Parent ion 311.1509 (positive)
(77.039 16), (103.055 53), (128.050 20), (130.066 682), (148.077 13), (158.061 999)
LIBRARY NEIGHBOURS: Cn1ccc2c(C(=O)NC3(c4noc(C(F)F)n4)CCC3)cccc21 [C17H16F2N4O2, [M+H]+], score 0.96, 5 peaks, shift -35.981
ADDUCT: [M+H]+
NEUTRAL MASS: 310.1430
CANDIDATE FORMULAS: C11H24Cl2N6 (-1.1 ppm), C17H18N4O2 (+2.1 ppm), C13H23FO7 (+2.7 ppm), C17H26OS2 (+3.6 ppm), C13H26O6S (-4.5 ppm); 33 CHNOPSFCl formulas within 10 ppm
FORMULA: C17H18N4O2
GROUPS: amide; benzene ring; indole
SMILES: Cc1nc(C2(NC(=O)c3cccc4c3ccn4C)CCC2)no1
NAME: 1-methyl-N-[1-(5-methyl-1,2,4-oxadiazol-3-yl)cyclobutyl]-1H-indole-4-carboxamide
INSTRUMENT: Bruker timsTOF Pro 2
COLLISION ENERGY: 40 eV
CCS: 172.3
